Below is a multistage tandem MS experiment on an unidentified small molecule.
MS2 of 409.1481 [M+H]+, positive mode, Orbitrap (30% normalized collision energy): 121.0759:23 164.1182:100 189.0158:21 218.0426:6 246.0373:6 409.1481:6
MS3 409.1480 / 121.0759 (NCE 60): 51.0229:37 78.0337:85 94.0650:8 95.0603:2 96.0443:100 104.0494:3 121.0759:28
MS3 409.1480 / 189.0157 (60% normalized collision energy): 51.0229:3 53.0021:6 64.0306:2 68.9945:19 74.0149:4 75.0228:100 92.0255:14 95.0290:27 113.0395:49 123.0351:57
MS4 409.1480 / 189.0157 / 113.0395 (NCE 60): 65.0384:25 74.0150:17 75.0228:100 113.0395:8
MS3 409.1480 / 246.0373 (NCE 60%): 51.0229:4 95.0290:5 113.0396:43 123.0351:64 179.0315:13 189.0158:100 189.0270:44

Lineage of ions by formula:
C19H20F3N4O3+, minus C12H11F3N2O3 gives C7H9N2+
C19H20F3N4O3+, minus C11H16N4O gives C8H4F3O2+
C19H20F3N4O3+, minus C9H13N3 gives C10H7F3NO3+
FORMULA: C19H19F3N4O3
SMILES: O=C(NCC(=O)N1CCN(c2ccccn2)CC1)c1ccc(OC(F)(F)F)cc1
NAME: N-{2-OXO-2-[4-(PYRIDIN-2-YL)PIPERAZIN-1-YL]ETHYL}-4-(TRIFLUOROMETHOXY)BENZAMIDE
